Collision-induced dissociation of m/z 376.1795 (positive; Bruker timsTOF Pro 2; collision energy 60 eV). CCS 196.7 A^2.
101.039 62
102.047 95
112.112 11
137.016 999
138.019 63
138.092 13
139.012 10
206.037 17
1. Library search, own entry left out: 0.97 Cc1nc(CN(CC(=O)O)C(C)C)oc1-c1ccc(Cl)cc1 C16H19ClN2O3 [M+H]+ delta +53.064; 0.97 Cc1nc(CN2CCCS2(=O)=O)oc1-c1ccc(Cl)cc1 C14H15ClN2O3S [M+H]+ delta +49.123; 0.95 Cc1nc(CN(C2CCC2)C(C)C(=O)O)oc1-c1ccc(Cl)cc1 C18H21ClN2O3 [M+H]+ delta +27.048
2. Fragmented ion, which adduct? [M+H]+
3. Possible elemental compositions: C13H26ClN9S (+0.5 ppm), C20H26ClN3O2 (+2.3 ppm), C13H20F3N9O (-5.5 ppm), C11H25F3N7O2P (-9.9 ppm), C12H27ClFN5O5 (+10.0 ppm); 73 CHNOPSFCl formulas within 10 ppm
4. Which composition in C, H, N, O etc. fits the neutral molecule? C20H26ClN3O2
5. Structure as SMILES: CCNC(=O)CC1CCCCN1Cc1nc(C)c(-c2ccc(Cl)cc2)o1
